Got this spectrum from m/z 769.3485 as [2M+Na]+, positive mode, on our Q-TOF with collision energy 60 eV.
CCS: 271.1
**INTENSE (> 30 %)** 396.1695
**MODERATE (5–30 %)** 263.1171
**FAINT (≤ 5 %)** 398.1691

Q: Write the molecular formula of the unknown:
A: C23H23N3O2
Q: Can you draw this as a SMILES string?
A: O=C(NCc1ccccc1)N1CCN(C(=O)c2ccc3ccccc3c2)CC1
